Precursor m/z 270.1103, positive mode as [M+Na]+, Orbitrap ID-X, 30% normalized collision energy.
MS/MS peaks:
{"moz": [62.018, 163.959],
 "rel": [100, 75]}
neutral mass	247.1208
formula	C14H17NO3
